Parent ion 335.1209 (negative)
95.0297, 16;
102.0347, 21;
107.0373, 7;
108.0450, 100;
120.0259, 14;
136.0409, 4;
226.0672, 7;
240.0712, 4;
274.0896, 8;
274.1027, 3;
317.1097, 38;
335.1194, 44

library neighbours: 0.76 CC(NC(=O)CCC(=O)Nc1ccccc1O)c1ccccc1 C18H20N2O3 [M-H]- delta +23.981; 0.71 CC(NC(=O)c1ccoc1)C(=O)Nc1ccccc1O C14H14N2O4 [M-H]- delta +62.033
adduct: [M-H]-
neutral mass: 336.1274
formula: C20H17FN2O2
precursor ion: C20H16FN2O2-
smiles: Cc1ccc(C(=O)NC(c2ccccc2)c2ccc(F)cc2)c(=O)[nH]1
instrument: Bruker timsTOF Pro 2
collision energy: 40 eV
ccs: 185.8
